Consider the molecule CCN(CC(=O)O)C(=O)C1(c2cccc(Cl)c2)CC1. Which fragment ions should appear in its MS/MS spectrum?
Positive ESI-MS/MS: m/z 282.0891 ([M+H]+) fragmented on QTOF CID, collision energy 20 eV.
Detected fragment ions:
mass | relative abundance
115.054 | 6
116.062 | 4
151.031 | 100
179.026 | 24
CCS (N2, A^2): 161.5
